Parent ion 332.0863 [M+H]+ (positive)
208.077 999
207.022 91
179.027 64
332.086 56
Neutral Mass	331.0791
Candidate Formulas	C16H14FN3O2S (-0.2 ppm), C8H18FN5O4S2 (+1.8 ppm), C15H13N3O6 (-4.3 ppm), C12H23Cl2NO3S (+4.4 ppm), C18H15ClFNO2 (+4.5 ppm); 37 CHNOPSFCl formulas within 5 ppm
Formula	C16H14FN3O2S
Fragments	207.022 C9H7N2O2S+, 179.027 C8H7N2OS+
Smiles	CN(C(=O)CCc1nc(-c2cccs2)no1)c1ccccc1F
Instrument	Orbitrap ID-X
Collision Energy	NCE 15%
